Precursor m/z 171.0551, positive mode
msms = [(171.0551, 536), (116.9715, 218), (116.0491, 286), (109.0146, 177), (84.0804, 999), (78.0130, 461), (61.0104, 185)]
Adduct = [M+H-H2O]+
Formula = C10H8N2O2
Class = Organoheterocyclic compounds / Azoles
Smiles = O=C(O)c1ccnn1-c1ccccc1
Name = 1-phenyl-1H-pyrazole-5-carboxylic acid
Instrument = Orbitrap ID-X
Collision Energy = NCE 30%
